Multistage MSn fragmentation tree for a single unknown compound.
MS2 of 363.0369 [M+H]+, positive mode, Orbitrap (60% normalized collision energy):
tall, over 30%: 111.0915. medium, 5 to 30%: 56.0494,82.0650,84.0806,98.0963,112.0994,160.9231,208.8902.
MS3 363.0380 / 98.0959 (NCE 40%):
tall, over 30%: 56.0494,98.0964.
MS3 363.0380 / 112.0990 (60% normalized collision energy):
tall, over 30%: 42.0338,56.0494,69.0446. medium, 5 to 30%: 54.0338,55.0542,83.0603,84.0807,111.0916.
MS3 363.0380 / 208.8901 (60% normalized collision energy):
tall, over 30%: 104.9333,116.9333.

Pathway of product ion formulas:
C13H20BrN2O3S+, minus C7H8BrNO3S gives C6H12N+
C13H20BrN2O3S+, minus C7H8BrO3S gives C6H12N2+
C13H20BrN2O3S+, minus C9H18N2 gives C4H2BrO3S+
Formula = C13H19BrN2O3S
Smiles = CC1CC(N2CCCC2)CN1S(=O)(=O)c1occc1Br
